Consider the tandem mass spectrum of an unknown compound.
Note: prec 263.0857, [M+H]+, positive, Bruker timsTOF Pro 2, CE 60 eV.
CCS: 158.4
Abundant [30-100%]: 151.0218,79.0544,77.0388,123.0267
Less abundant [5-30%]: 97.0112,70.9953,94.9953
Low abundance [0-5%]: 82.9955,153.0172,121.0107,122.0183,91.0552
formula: C13H14N2O2S
rdbe: 8
smiles: c1c(-c2nc(C3CCOC3)no2)sc2c1CCC2
